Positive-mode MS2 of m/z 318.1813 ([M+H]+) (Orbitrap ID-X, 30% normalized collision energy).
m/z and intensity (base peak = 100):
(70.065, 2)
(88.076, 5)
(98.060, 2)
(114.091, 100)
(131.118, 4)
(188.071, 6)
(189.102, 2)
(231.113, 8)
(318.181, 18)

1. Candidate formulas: C17H23N3O3 (+0.3 ppm), C15H25F2N3S (+0.9 ppm), C12H24ClN7O (+3.0 ppm), C15H28NO4P (-5.0 ppm); 13 CHNOPSFCl formulas within 5 ppm
2. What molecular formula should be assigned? C17H23N3O3
3. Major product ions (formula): 231.113 C13H15N2O2+; 188.071 C11H10NO2+; 131.118 C6H15N2O+; 114.091 C6H12NO+; 88.076 C4H10NO+
4. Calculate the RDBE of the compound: 8
5. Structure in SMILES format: Cc1ccc(N2C(=O)CC(NCCN3CCOCC3)C2=O)cc1
